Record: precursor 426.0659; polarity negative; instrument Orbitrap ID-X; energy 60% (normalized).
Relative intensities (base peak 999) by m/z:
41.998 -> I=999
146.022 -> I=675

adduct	[M+Cl]-
neutral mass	391.0966
precursor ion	C19H16ClF3N3OS-
fragments	41.998 CNO-
formula	C19H16F3N3OS
groups	amide, benzene ring, pyridine, thiazole, trifluoromethyl
smiles	Cc1sc(CCNC(=O)c2ccc(C(F)(F)F)nc2)nc1-c1ccccc1
